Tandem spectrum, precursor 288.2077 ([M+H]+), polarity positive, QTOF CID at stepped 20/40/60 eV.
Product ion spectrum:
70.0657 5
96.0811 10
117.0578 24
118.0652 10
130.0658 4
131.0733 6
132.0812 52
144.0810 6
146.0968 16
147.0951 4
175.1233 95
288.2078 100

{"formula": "C17H25N3O", "fragments": "175.1233 C11H15N2+, 132.0812 C9H10N+, 117.0578 C8H7N+", "rdbe": "7", "smiles": "O=C(CN1CCC(c2ccccn2)CC1)N1CCCCC1"}
